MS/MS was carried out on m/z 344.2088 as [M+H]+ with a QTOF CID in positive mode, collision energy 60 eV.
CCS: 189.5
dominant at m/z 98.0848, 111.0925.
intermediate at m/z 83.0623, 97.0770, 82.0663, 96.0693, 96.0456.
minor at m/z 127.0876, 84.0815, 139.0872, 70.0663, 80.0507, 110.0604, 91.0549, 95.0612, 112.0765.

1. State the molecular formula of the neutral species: C18H25N5O2
2. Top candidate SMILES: CN(C)C(=O)CN1CCN(Cc2nnc(Cc3ccccc3)o2)CC1
